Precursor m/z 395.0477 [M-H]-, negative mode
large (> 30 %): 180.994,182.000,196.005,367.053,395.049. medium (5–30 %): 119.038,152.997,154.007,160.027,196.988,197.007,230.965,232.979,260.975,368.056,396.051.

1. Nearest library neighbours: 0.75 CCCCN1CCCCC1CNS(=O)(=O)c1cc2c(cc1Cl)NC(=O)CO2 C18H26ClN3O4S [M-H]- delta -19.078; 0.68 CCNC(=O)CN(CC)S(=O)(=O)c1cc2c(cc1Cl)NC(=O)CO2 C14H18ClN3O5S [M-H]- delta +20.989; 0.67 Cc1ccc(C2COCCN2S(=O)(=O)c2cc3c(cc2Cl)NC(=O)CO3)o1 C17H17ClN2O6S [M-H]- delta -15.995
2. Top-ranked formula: C17H17ClN2O5S
3. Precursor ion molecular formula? C17H16ClN2O5S-
4. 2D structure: c1cc(CNS(=O)(=O)c2cc3c(cc2Cl)NC(=O)CO3)oc1C1CC1C
5. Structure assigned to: 6-chloro-N-{[5-(2-methylcyclopropyl)furan-2-yl]methyl}-3-oxo-3,4-dihydro-2H-1,4-benzoxazine-7-sulfonamide
6. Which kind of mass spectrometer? Bruker timsTOF Pro 2
7. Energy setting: 40 eV
8. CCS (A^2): 182.6
